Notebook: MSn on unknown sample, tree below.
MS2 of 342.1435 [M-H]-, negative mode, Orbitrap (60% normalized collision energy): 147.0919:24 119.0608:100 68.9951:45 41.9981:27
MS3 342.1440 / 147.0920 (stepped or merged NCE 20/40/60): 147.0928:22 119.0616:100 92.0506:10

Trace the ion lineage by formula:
C16H19F3N3O2-, minus C7H8F3NO2 gives C9H11N2-
Formula	C16H20F3N3O2
Smiles	C1CCC1c1ccc(NC(=O)N2CCC(O)(C(F)(F)F)CC2)nc1
Name	N-(5-cyclobutylpyridin-2-yl)-4-hydroxy-4-(trifluoromethyl)piperidine-1-carboxamide
